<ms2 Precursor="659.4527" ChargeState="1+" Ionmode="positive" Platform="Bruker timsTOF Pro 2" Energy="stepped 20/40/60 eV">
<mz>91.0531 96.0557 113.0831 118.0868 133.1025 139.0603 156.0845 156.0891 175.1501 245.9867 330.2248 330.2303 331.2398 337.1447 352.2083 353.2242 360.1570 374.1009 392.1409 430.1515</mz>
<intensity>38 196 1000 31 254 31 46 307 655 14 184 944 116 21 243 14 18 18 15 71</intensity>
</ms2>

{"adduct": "[2M+H]+", "formula": "C18H27N5O", "precursor_ion": "C36H55N10O2+", "fragments": "330.2303 C18H28N5O+; 175.1501 C13H19+; 156.0891 C5H10N5O+; 133.1025 C10H13+; 113.0831 C4H9N4+", "smiles": "CC(C)c1ccc(C(NC(=O)NCc2ncn(C)n2)C(C)C)cc1", "name": "1-{2-methyl-1-[4-(propan-2-yl)phenyl]propyl}-3-[(1-methyl-1H-1,2,4-triazol-3-yl)methyl]urea"}
